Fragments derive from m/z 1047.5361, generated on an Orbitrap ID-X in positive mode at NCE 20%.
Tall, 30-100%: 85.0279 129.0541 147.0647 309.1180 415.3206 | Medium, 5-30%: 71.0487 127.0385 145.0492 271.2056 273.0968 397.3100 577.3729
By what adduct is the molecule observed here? [M+H]+. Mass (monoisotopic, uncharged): 1046.5298. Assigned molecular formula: C51H82O22. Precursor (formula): C51H83O22+. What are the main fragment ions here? 147.0647 C6H11O4+; 129.0541 C6H9O3+; 85.0279 C4H5O2+. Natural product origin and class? Terpenoids; Steroids. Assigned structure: CC1CCC2(OC1)OC1CC3C4CC=C5CC(OC6OC(CO)C(OC7OC(CO)C(O)C(OC8OC(CO)C(O)C(O)C8O)C7O)C(O)C6OC6OC(C)C(O)C(O)C6O)CCC5(C)C4CCC3(C)C1C2C. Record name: Zingiberen newsaponin. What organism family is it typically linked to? Zygophyllaceae.
